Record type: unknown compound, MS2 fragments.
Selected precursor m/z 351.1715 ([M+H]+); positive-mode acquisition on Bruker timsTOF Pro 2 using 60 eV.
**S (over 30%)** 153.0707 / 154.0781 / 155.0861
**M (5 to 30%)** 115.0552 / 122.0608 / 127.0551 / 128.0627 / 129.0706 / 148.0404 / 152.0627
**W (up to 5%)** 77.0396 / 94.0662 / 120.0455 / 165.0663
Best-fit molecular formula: C21H22N2O3. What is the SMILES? C(C)(NC(=O)c1c(C)[nH]c(C(=O)OC)c1C)c1ccc2ccccc2c1.
